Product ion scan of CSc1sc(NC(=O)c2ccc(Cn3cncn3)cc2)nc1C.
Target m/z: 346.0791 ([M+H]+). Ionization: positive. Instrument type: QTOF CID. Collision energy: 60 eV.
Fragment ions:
77.0399 (98, C6H5+), 89.0398 (999, C7H5+), 104.0504 (277, C7H6N+), 105.0346 (175, C7H5O+), 131.0617 (273), 158.0721 (99, C9H8N3+), 186.0669 (111, C10H8N3O+)
